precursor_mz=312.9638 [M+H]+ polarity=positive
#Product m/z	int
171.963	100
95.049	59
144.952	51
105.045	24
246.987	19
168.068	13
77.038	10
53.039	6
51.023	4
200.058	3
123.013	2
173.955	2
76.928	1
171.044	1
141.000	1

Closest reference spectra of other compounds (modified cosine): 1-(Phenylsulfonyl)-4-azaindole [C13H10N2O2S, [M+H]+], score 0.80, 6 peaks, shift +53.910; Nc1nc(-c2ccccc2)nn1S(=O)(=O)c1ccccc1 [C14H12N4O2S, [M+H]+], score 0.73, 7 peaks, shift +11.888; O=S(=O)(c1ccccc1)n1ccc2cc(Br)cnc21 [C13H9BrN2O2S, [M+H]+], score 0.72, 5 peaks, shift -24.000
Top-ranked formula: C11H9BrN2O2S
Exercise: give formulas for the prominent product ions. 171.963 C5H5BrN2+, 77.038 C6H5+
Telltale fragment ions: 77.038 = phenyl
Compound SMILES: O=S(=O)(Nc1ccc(Br)cn1)c1ccccc1
Instrument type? Orbitrap ID-X
CE: NCE 60
